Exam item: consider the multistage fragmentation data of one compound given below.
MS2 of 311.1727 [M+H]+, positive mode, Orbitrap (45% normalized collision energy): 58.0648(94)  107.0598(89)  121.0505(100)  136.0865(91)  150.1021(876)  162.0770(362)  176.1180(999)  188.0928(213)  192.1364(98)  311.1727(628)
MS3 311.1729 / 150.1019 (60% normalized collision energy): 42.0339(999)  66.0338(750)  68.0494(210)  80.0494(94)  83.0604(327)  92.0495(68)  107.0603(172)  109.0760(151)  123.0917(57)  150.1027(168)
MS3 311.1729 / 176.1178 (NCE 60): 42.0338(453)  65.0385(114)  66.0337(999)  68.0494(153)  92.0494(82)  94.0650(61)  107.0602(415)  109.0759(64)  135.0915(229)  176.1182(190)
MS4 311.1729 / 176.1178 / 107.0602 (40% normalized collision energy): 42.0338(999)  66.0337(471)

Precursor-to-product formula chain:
C15H19N8+, minus C7H7N5 gives C8H12N3+
C15H19N8+, minus C5H5N5 gives C10H14N3+, minus C4H7N gives C6H7N2+
Identify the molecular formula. C15H18N8
Which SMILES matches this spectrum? Cc1cc(N2CCN(c3ccc4nncn4n3)CC2)nc(C)n1
